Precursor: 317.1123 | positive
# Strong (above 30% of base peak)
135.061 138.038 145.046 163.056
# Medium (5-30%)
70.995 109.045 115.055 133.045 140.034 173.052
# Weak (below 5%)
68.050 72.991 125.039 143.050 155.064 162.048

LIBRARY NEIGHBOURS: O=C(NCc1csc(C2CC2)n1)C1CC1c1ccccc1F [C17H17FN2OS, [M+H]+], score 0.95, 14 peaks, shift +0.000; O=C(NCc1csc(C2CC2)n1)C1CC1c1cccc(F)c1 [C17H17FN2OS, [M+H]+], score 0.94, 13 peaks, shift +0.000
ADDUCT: [M+H]+
CANDIDATE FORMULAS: C11H17ClN6O3 (-0.1 ppm), C12H20F3O4P (-0.3 ppm), C17H17FN2OS (+1.5 ppm), C16H22ClFOS (-4.3 ppm); 61 CHNOPSFCl formulas within 10 ppm
FORMULA: C17H17FN2OS
SMILES: O=C(NCc1csc(C2CC2)n1)C1CC1c1ccc(F)cc1
NAME: N-[(2-cyclopropyl-1,3-thiazol-4-yl)methyl]-2-(4-fluorophenyl)cyclopropane-1-carboxamide
INSTRUMENT: Bruker timsTOF Pro 2
COLLISION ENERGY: 40 eV
CCS: 179.4
